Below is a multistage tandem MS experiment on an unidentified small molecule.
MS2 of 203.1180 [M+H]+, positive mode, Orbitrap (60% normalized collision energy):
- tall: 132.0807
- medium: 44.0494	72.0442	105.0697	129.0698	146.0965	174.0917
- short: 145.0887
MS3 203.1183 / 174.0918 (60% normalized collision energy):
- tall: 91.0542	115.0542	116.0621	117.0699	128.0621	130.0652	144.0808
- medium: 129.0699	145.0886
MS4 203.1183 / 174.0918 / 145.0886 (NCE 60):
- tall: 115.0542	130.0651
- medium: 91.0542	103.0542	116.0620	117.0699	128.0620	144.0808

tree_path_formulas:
C12H15N2O+, minus CH3N gives C11H12NO+, minus CHO gives C10H11N+
Question: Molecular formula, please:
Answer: C12H14N2O
Question: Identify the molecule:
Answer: L-Praziquanamine
Question: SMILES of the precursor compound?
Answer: O=C1CNCC2c3ccccc3CCN12
